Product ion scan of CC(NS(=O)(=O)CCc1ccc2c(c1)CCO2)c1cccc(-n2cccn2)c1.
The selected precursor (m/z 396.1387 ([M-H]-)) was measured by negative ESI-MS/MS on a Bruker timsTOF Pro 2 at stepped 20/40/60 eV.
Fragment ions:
250.065   100
159.093   33
143.061   24
232.055   9
396.138   6
116.050   5
142.067   4
186.105   3
214.044   3
